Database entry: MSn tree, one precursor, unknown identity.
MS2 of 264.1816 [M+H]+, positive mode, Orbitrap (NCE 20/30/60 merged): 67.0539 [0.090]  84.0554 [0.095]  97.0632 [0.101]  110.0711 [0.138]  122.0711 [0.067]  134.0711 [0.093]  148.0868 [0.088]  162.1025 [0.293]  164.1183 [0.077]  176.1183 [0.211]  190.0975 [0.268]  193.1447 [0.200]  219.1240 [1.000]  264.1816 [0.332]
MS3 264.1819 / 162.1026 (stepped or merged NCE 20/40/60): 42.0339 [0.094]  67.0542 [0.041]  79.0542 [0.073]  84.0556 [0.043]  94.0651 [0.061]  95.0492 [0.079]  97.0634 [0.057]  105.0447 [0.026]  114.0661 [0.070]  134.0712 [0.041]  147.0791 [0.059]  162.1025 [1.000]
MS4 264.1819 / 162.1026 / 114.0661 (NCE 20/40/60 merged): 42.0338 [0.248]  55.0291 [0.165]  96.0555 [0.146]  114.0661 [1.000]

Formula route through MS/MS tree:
C13H22N5O+, minus C4H10N2O gives C9H12N3+
Composition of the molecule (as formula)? C13H21N5O
Structure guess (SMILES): n1c(C2CN(C(=O)NCC)CC2C2CC2)n[nH]c1C
